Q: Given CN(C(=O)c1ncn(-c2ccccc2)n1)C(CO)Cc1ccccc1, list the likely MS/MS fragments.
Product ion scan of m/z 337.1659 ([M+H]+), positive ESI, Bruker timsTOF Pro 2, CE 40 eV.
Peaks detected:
91.055 22
105.070 2
117.045 2
117.070 6
172.051 100
185.083 28
190.062 4
203.093 15
